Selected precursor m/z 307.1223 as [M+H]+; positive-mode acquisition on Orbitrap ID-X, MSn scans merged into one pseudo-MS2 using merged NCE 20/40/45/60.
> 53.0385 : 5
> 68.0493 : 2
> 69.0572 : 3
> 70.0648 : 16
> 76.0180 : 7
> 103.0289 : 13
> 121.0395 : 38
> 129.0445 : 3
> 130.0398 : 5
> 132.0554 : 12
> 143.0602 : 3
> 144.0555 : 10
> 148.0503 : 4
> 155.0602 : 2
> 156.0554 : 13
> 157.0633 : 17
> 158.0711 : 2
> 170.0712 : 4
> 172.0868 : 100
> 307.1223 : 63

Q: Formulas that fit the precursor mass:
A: C14H18N4O2S (-0.1 ppm), C13H20ClFN2O3 (+1.2 ppm), C9H21F2N2O5P (-1.9 ppm), C9H13F3N8O (-4.6 ppm); 22 CHNOPSFCl formulas within 5 ppm
Q: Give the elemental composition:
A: C14H18N4O2S
Q: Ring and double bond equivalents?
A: 8
Q: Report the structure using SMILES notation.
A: CN(C1CCN(c2ccc(C#N)cn2)C1)S(=O)(=O)C1CC1
